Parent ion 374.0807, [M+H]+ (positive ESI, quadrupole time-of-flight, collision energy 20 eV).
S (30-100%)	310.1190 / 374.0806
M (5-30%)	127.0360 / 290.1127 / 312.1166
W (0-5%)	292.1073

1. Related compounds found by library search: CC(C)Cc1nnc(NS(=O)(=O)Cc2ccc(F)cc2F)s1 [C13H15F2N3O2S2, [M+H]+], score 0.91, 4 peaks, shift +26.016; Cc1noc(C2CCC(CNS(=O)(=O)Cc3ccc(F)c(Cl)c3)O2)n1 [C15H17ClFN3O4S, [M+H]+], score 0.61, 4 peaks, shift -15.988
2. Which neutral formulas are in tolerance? C15H17F2N3O2S2 (+1.1 ppm), C21H15N3S2 (+7.2 ppm), C11H13FN7O5P (+9.2 ppm); 147 CHNOPSFCl formulas within 10 ppm
3. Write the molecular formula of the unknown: C15H17F2N3O2S2
4. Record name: N-[5-(cyclopentylmethyl)-1,3,4-thiadiazol-2-yl]-1-(2,4-difluorophenyl)methanesulfonamide
5. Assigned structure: O=S(=O)(Cc1ccc(F)cc1F)Nc1nnc(CC2CCCC2)s1
